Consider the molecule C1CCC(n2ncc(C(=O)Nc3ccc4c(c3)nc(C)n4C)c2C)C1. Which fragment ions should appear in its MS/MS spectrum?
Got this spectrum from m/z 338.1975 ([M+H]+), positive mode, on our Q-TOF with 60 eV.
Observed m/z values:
188.0831 : 999
162.1038 : 679
109.0406 : 368
146.0738 : 354
161.0956 : 337
173.0594 : 241
270.1360 : 231
163.0874 : 211
160.0878 : 113
198.1035 : 92
Collision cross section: 195.6
